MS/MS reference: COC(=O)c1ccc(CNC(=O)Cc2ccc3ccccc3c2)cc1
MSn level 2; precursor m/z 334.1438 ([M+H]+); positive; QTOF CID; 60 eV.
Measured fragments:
strong (>30%): 121.066 [C8H9O+]
medium (5-30%): 77.039 [C6H5+] 78.046 [C6H6+] 89.039 [C7H5+] 90.047 [C7H6+] 91.055 [C7H7+] 118.042 [C8H6O+] 141.071 [C11H9+] 149.061 [C9H9O2+]
weak (<5%): 106.042 [C7H6O+] 115.055
